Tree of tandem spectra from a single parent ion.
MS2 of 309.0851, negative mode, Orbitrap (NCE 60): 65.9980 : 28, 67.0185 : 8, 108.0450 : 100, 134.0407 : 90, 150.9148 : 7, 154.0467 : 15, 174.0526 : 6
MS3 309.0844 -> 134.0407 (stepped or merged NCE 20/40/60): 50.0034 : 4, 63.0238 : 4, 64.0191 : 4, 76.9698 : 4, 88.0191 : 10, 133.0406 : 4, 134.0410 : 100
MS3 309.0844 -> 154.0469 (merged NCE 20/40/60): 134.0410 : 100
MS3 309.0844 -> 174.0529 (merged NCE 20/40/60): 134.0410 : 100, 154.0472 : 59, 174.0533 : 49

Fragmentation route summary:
C15H12F3N2O2- -(C7H7F2NO2)-> C8H5FN-
C15H12F3N2O2- -(C7H6FNO2)-> C8H6F2N-
C15H12F3N2O2- -(C7H5NO2)-> C8H7F3N-
- PRECURSOR_TYPE: [M-H]-
- Formula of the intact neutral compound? C15H13F3N2O2
- State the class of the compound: Benzenoids > Benzene and substituted derivatives > Trifluoromethylbenzenes
- Identity: Laflunimus
- What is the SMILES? Cc1cc(NC(=O)C(C#N)=C(O)C2CC2)ccc1C(F)(F)F
